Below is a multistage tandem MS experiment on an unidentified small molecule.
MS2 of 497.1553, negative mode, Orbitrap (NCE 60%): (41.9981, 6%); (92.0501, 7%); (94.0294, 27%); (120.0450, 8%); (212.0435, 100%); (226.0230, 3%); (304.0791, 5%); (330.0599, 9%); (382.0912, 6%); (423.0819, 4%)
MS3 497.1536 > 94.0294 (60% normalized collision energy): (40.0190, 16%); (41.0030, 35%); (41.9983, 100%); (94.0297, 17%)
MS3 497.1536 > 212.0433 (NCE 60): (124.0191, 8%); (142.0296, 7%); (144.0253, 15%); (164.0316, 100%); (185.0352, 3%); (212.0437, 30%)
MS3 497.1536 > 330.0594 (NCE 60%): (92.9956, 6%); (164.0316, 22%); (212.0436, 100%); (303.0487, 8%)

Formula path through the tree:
C24H20F3N6O3- -(C19H16F3N5O2)-> C5H4NO-
C24H20F3N6O3- -(C15H15N3O3)-> C9H5F3N3-
Adduct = [M-H]-
Formula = C24H21F3N6O3
Smiles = CCOCCn1cc(C(=O)Nc2ccc(-n3nc(-c4cccnc4)cc3C(F)(F)F)cn2)ccc1=O
